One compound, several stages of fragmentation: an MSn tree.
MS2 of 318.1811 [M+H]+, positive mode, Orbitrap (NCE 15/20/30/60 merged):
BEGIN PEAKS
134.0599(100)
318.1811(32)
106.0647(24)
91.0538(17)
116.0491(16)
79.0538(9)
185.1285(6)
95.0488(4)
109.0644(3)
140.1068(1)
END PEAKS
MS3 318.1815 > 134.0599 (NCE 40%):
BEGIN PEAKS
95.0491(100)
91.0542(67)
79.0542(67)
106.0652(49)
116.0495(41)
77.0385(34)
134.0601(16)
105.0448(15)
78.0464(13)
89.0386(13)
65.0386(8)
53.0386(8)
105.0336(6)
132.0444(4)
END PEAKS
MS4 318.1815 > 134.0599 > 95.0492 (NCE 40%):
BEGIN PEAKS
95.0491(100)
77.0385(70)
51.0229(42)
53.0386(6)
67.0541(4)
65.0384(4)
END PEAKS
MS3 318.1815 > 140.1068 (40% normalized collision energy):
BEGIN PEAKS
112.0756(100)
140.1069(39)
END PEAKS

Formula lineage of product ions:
C17H24N3O3+ -(C9H16N2O2)-> C8H8NO+ -(C2HN)-> C6H7O+
C17H24N3O3+ -(C9H10N2O2)-> C8H14NO+
Formula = C17H23N3O3
Smiles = CNc1ccccc1C(=O)N1CCN(C(=O)C2CCCO2)CC1
